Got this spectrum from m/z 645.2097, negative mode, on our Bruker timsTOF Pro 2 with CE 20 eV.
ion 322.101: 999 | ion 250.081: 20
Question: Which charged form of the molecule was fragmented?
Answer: [2M-H]-
Question: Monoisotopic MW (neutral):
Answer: 323.1081
Question: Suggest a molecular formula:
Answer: C15H15F2N3O3
Question: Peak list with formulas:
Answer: 322.101 C15H14F2N3O3-
Question: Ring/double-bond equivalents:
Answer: 9
